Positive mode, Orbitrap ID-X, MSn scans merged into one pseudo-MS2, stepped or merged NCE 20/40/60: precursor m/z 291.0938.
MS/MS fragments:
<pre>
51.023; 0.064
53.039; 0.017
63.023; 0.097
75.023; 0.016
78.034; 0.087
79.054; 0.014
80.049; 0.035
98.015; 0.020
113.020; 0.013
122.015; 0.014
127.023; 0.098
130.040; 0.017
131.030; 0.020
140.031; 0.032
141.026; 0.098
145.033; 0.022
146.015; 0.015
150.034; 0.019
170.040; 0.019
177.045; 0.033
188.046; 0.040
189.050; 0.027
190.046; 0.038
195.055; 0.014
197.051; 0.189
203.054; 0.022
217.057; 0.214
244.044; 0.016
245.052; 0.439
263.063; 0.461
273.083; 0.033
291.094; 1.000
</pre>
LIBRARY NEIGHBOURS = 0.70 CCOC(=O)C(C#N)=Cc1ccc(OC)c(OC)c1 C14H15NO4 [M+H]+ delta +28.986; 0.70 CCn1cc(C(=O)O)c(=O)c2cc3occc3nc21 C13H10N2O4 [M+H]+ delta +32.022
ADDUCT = [M+H]+
CANDIDATE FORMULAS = C8H20FN2O4PS (-0.1 ppm), C15H12F2N2O2 (-0.6 ppm), C8H12F2N8S (-2.9 ppm), C10H12F6N2O (+3.9 ppm); 25 CHNOPSFCl formulas within 5 ppm
FORMULA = C15H12F2N2O2
FRAGMENTS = 263.063 C13H9F2N2O2+, 245.052 C13H7F2N2O+, 217.057 C12H7F2N2+, 197.051 C12H6FN2+, 51.023 C4H3+
NEUTRAL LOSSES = C2H4 (ethylene) to 263.063
SMILES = O=C(O)c1nn(-c2ccc(F)cc2F)c2c1C1CCC2C1
